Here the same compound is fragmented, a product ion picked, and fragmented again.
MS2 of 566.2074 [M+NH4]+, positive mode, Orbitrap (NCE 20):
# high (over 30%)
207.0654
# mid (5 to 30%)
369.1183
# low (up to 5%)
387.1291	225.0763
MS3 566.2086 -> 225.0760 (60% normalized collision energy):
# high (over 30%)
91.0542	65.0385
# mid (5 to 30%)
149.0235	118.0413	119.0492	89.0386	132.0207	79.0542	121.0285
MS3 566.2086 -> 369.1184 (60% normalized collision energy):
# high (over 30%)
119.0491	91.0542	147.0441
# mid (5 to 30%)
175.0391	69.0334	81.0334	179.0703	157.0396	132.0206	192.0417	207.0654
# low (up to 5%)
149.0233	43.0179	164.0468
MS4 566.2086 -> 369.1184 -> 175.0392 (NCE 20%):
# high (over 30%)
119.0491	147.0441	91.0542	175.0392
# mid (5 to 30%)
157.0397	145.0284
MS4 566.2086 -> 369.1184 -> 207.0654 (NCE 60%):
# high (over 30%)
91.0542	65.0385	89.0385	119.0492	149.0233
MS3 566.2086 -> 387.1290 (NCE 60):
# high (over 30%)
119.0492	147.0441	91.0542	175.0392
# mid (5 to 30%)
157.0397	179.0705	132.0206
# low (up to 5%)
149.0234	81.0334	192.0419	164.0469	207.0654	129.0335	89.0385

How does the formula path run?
C23H36NO15+ -(C12H23NO10)-> C11H13O5+
C23H36NO15+ -(C6H15NO6)-> C17H21O9+ -(C7H14O6)-> C10H7O3+
C23H36NO15+ -(C6H15NO6)-> C17H21O9+ -(C6H10O5)-> C11H11O4+
C23H36NO15+ -(C6H13NO5)-> C17H23O10+
Give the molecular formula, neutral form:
C23H32O15
Structural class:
Hydroxycinnamic acids and derivatives
Suggested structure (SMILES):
COc1cc(C=CC(=O)OCC2OC(OC3(CO)OC(CO)C(O)C3O)C(O)C(O)C2O)cc(OC)c1O
Putative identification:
Sibiricose A1
Found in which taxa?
Polygala sibirica, Polygala arillata
